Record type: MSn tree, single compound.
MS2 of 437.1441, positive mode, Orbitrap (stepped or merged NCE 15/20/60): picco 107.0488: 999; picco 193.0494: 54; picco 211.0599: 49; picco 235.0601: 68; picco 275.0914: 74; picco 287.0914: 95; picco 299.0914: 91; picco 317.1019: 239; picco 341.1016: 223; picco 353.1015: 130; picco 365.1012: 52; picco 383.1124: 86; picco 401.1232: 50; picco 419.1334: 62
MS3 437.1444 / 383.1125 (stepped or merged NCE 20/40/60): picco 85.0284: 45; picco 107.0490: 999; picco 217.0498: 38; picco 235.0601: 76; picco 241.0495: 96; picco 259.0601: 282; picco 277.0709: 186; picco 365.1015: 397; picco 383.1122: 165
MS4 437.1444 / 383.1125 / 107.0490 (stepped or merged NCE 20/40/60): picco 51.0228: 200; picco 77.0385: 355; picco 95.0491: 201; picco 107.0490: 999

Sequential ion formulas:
C21H25O10+, minus H6O3 gives C21H19O7+, minus C14H12O6 gives C7H7O+
adduct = [M+H]+
formula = C21H24O10
class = Linear 1,3-diarylpropanoids
smiles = C(O)C1OC(c2c(O)cc(O)c(C(=O)CCc3ccc(O)cc3)c2O)C(O)C(O)C1O
name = Nothofagin
main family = Fabaceae
